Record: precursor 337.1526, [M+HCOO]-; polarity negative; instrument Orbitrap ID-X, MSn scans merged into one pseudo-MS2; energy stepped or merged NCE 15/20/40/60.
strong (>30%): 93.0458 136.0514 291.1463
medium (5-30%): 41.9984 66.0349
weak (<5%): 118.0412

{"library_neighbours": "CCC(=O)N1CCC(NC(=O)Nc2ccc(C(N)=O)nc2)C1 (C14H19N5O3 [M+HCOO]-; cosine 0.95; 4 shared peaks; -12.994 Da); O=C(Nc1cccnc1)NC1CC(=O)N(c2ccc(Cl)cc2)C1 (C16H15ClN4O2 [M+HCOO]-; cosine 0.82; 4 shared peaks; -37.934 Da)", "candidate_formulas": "C12H25N2O4P (-2.7 ppm), C14H20N4O3 (+2.9 ppm), C13H25ClN2O3 (-3.3 ppm), C12H22F2N4S (+3.7 ppm), C14H28O2S2 (+4.5 ppm); 6 CHNOPSFCl formulas within 5 ppm", "formula": "C14H20N4O3", "fragments": "291.1463 C14H19N4O3-; 136.0514 C6H6N3O-; 93.0458 C5H5N2-; 66.0349 C4H4N-; 41.9984 CNO-", "neutral_losses": "CH2O2 (formic acid from the adduct) to 291.1463", "diagnostic_ions": "41.9984 = cyanate", "groups": "amide, urea, pyridine", "smiles": "CC1(C)CC(NC(=O)Nc2ccc(C(N)=O)nc2)CCO1"}
